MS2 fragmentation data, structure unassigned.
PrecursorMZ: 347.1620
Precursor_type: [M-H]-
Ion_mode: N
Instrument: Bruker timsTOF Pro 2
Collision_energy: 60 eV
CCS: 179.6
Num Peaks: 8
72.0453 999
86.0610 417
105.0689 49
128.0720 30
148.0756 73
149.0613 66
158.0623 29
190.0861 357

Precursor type [M-H]-; M(neutral) = 347.1620 + 1.0073 = 348.1693 Da.
Mass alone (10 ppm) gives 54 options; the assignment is C18H24N2O5, error +2.2 ppm, RDBE 8.
Key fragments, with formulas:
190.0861 C11H12NO2-, loss of C7H11NO3
148.0756 C9H10NO-, loss of C9H13NO4
128.0720 C6H10NO2-, loss of C12H13NO3
86.0610 C4H8NO-, loss of C14H15NO4
72.0453 C3H6NO-, loss of C15H17NO4
The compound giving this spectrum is 2-(N-{[4-(2-ethylbenzoyl)morpholin-2-yl]methyl}acetamido)acetic acid, C18H24N2O5, SMILES CCc1ccccc1C(=O)N1CCOC(CN(CC(=O)O)C(C)=O)C1.
